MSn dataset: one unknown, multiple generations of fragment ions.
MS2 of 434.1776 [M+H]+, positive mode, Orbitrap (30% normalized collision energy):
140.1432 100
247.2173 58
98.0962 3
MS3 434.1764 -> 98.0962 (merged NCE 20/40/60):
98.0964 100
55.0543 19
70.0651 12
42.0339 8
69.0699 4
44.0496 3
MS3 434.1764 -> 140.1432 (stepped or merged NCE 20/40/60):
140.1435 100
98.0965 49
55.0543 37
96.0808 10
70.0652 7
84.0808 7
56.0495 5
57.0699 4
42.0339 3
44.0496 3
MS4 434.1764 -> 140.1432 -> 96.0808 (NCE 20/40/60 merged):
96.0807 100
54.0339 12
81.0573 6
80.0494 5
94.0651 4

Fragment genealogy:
C23H30Cl2N3O+ -(C17H18Cl2N2O)-> C6H12N+
C23H30Cl2N3O+ -(C14H12Cl2N2O)-> C9H18N+ -(C3H8)-> C6H10N+
1. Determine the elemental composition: C23H29Cl2N3O
2. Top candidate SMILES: CCCCN1CCC(N(Cc2ccccc2)C(=O)Nc2ccc(Cl)c(Cl)c2)CC1
3. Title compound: NAcM-OPT
